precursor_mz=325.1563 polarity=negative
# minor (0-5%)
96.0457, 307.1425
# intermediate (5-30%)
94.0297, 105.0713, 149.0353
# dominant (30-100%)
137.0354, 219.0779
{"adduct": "[M-H]-", "neutral_mass": "326.1630", "candidate_formulas": "C10H24FN6O3P (+1.3 ppm), C19H22N2O3 (+1.6 ppm), C14H23ClN6O (+4.3 ppm), C10H27N6O2PS (-5.5 ppm); 39 CHNOPSFCl formulas within 10 ppm", "formula": "C19H22N2O3", "precursor_ion": "C19H21N2O3-", "name": "4-{4-hydroxy-4-[(3-methylphenyl)methyl]piperidine-1-carbonyl}-1,2-dihydropyridin-2-one", "smiles": "c1cc(C)cc(CC2(O)CCN(C(=O)c3cc[nH]c(=O)c3)CC2)c1", "instrument": "Bruker timsTOF Pro 2", "collision_energy": "40 eV", "ccs": "188.9"}
